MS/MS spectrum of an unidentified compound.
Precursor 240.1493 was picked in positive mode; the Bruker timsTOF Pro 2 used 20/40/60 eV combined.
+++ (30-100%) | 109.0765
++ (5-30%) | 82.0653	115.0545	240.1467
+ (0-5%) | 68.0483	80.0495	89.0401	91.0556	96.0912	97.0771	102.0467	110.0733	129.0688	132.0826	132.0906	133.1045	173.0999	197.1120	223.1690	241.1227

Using [M+H]+, the arithmetic 240.1493 - 1.0073 gives 239.1420 Da for M.
For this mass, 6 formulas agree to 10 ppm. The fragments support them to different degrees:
C15H17N3 -0.9 ppm, 92%
C12H18FN3O -5.7 ppm, 77%
C14H22ClN -8.6 ppm, 15%
C8H22N3O3P +9.0 ppm, 19%
Note: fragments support C15H17N3 best. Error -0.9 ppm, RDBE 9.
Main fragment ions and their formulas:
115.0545 C9H7+, loss of C6H11N3
109.0765 C6H9N2+, loss of C9H9N
97.0771 C5H9N2+, loss of C10H9N
Here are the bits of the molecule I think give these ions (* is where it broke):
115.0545 *Cc1ccc(C#C)cc1
109.0765 *Cc1c(C)n[nH]c1C
97.0771 *c1c(C)n[nH]c1C
ID: C#Cc1ccc(CNCc2c(C)n[nH]c2C)cc1  FORMULA: C15H17N3
